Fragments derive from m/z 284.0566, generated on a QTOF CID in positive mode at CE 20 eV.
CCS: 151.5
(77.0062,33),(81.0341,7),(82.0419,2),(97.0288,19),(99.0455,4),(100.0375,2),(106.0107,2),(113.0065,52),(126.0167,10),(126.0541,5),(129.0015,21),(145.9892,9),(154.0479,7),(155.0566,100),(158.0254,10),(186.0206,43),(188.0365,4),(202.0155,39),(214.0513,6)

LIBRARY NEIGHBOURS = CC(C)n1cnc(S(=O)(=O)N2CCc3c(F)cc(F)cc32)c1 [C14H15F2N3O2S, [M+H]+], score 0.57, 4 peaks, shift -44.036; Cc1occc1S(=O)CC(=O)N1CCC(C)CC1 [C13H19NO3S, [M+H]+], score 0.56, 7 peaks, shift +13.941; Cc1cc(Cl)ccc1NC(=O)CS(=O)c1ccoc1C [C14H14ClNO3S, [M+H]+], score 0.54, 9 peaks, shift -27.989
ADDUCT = [M+H]+
FORMULA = C10H12F3NO3S
FRAGMENTS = 202.0155 C5H7F3NO2S+; 186.0206 C5H7F3NOS+; 77.0062 C2H5OS+
RDBE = 4
SMILES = Cc1occc1S(=O)C(C)C(=O)NCC(F)(F)F
